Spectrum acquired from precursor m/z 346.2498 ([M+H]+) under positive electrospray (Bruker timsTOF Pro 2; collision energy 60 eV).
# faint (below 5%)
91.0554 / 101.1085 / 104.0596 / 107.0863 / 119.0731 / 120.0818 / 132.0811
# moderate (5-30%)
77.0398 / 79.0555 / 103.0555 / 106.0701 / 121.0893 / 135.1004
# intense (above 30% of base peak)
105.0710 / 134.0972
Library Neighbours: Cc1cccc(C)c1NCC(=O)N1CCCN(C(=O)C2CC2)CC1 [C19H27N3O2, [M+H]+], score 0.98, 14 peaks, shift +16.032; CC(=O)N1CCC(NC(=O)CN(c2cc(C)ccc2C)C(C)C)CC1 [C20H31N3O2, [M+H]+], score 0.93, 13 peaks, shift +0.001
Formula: C20H31N3O2
Precursor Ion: C20H32N3O2+
Fragments: 134.0972 C9H12N+, 121.0893 C8H11N+, 120.0818 C8H10N+, 105.0710 C8H9+, 103.0555 C8H7+, 77.0398 C6H5+
Diagnostic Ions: 77.0398 = phenyl
Smiles: Cc1cccc(C)c1NCC(=O)N1CCCN(C(=O)C(C)(C)C)CC1
Name: 1-(4-{2-[(2,6-dimethylphenyl)amino]acetyl}-1,4-diazepan-1-yl)-2,2-dimethylpropan-1-one
